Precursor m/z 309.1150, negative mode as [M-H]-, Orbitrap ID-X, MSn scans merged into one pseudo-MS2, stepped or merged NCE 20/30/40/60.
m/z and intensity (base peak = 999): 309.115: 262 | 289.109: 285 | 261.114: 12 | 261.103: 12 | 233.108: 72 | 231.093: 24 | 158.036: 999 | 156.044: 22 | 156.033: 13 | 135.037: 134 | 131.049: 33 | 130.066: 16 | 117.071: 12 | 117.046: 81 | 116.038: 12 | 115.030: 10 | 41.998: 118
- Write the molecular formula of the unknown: C17H15FN4O
- Candidate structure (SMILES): Cc1ccc(Cc2n[nH]c(Nc3ccccc3F)nc2=O)cc1
